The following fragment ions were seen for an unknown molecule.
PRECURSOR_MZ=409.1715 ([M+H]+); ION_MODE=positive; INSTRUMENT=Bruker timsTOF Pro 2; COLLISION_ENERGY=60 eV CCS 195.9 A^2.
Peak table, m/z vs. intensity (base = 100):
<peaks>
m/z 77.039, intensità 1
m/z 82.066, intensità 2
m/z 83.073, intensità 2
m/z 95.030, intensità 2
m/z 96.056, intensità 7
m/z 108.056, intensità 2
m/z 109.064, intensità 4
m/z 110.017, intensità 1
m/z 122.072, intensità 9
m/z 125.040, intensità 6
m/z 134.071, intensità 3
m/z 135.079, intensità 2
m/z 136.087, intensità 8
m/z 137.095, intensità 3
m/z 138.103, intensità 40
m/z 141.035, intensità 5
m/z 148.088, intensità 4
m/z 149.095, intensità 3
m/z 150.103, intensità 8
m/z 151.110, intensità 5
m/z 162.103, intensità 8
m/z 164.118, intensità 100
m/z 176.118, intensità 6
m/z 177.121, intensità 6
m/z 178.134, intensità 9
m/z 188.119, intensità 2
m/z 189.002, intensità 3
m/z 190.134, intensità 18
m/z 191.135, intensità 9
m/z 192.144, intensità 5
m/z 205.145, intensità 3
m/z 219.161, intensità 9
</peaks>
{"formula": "C19H25FN4O3S", "smiles": "COc1ccc(S(=O)(=O)N2CCCC(c3nnc4n3CCCCC4)C2)cc1F"}
